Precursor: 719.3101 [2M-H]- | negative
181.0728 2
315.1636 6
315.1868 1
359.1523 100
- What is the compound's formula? C18H21FN4O3
- Assign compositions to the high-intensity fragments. 359.1523 C18H20FN4O3-
- Which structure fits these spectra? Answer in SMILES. Cc1nnc2n1CC(C(=O)O)N(C(=O)CC(C)Cc1cccc(F)c1)C2
- What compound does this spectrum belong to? 7-[4-(3-fluorophenyl)-3-methylbutanoyl]-3-methyl-5H,6H,7H,8H-[1,2,4]triazolo[4,3-a]pyrazine-6-carboxylic acid
- MS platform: Bruker timsTOF Pro 2
- Which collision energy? 20 eV
- CCS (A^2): 260.3
